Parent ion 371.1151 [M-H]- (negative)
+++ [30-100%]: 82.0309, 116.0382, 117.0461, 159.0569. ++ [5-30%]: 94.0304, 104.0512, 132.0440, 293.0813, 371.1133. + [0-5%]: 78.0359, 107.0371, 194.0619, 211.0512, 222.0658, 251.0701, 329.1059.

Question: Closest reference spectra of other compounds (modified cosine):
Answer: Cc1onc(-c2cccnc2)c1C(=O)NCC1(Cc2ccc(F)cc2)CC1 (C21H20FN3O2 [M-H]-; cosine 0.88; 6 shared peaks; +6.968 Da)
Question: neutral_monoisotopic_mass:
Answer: 372.1222
Question: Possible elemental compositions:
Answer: C21H16N4O3 (+0.4 ppm), C12H25ClN4O5S (-2.8 ppm), C21H16F4N2 (-6.9 ppm), C16H22F2N4S2 (-8.1 ppm), C9H21F5N6S2 (+9.3 ppm); 114 CHNOPSFCl formulas within 10 ppm
Question: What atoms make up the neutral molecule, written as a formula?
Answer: C21H16N4O3
Question: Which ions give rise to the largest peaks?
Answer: 159.0569 C9H7N2O-, 117.0461 C7H5N2-, 116.0382 C7H4N2-, 104.0512 C7H6N-, 82.0309 C4H4NO-
Question: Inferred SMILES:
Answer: Cc1onc(-c2ccncc2)c1C(=O)Nc1ccc(Oc2ccncc2)cc1
Question: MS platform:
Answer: Bruker timsTOF Pro 2
Question: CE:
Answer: 40 eV
Question: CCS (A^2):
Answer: 195.6
